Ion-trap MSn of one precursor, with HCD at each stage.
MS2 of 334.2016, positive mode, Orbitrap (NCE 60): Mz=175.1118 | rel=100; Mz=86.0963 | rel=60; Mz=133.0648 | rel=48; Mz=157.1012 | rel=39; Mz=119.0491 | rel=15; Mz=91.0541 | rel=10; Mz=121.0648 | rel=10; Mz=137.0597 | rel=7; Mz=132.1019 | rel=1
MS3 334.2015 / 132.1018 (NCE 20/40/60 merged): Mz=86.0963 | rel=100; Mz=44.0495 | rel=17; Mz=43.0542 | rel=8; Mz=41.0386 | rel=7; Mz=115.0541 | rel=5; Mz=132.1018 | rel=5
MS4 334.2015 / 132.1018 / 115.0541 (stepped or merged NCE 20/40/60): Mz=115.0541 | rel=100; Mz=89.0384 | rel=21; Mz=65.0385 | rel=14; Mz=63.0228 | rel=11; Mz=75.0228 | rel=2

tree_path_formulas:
C19H28NO4+, minus C13H14O2 gives C6H14NO2+
- Which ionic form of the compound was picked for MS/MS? [M+H]+
- Molecular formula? C19H27NO4
- Chemical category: Organic acids and derivatives > Carboxylic acids and derivatives
- Connectivity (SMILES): CC(C)CC(NC(=O)Cc1ccc2c(c1)CCC(C)(C)O2)C(=O)O
